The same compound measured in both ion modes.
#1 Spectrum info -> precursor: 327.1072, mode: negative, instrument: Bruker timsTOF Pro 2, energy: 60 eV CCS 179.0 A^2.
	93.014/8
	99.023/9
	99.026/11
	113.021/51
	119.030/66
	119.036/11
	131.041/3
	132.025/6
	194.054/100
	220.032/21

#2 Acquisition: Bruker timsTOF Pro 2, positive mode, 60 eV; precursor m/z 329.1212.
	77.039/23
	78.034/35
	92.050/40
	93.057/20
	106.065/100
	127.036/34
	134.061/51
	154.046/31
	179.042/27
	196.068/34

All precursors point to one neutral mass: 328.1145 from 327.1072 as [M-H]-, 328.1139 from 329.1212 as [M+H]+.
Formula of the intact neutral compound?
C17H14F2N4O
Peak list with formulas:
from the [M-H]- precursor, 194.054 C9H6F2N3-, 113.021 C6H3F2-, 93.014 C6H2F-
Which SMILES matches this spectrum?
O=C(CCc1cccnc1)Nc1cc(-c2cccc(F)c2F)n[nH]1
Proper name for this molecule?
N-[3-(2,3-difluorophenyl)-1H-pyrazol-5-yl]-3-(pyridin-3-yl)propanamide
